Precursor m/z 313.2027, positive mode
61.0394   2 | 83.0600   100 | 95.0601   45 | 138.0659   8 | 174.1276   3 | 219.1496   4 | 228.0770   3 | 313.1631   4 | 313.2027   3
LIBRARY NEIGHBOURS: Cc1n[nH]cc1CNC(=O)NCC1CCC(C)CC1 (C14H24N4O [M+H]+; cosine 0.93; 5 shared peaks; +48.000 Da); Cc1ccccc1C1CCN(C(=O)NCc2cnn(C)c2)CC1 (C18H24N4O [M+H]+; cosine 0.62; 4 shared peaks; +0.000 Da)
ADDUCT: [M+H]+
NEUTRAL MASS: 312.1950
FORMULA: C18H24N4O
PRECURSOR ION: C18H25N4O+
FRAGMENTS: 138.0659 C6H8N3O+; 95.0601 C5H7N2+; 83.0600 C4H7N2+
SMILES: Cc1[nH]ncc1CNC(=O)NC1CCC(c2ccccc2)CC1
NAME: 3-[(3-methyl-1H-pyrazol-4-yl)methyl]-1-(4-phenylcyclohexyl)urea
INSTRUMENT: Orbitrap ID-X
COLLISION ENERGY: NCE 30%
